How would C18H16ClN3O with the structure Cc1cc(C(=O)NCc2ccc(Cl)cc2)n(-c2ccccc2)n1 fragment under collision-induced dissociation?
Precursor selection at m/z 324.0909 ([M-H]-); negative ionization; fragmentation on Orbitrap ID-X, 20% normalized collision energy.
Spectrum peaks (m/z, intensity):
strong (>30%): 116.0499 [C8H6N-] 157.0762 [C10H9N2-] 324.0899 [C18H15ClN3O-]
medium (5-30%): 135.9952 138.0108 [C7H5ClN-] 166.0056 [C8H5ClNO-]
weak (<5%): 118.0292 201.0657
